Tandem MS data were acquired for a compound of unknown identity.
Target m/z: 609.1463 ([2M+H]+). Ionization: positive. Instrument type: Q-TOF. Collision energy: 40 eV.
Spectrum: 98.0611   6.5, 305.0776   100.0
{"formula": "C12H14F2N2O3S", "smiles": "c1c(C)c(F)cc(S(=O)(=O)NC2CC(=O)N(C)C2)c1F"}
